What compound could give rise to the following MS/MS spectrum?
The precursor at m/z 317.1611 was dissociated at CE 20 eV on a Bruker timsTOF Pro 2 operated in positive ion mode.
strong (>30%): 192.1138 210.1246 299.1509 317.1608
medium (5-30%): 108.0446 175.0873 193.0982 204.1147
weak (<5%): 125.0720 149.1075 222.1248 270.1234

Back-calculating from [M+H]+, 317.1611 - 1.0073 yields a neutral mass of 316.1538 Da.
Formula: C16H20N4O3, +0.9 ppm, RDBE 9 (one of 37 candidates at 10 ppm).
With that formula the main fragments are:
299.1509 C16H19N4O2+, loss of water (H2O)
270.1234 C15H16N3O2+, loss of CH5NO
222.1248 C11H16N3O2+, loss of C5H5NO
210.1246 C10H16N3O2+, loss of C6H5NO
204.1147 C11H14N3O+, loss of C5H7NO2
193.0982 C10H13N2O2+, loss of C6H8N2O
192.1138 C10H14N3O+, loss of C6H7NO2
175.0873 C10H11N2O+, loss of C6H10N2O2
108.0446 C6H6NO+, loss of C10H15N3O2
Confirmed: CC1Cc2c(nn(C)c2C(=O)NCc2ccc(O)nc2)C(C)O1 (C16H20N4O3).
